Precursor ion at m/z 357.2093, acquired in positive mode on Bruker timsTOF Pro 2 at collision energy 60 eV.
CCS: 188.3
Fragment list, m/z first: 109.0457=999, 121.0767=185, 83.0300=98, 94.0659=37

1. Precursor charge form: [M+H]+
2. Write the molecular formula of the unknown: C20H25FN4O
3. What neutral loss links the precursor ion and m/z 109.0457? C13H20N4O
4. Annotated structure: O=C(NC1CCN(Cc2ccc(F)cc2)CC1)C1CCCc2[nH]ncc21
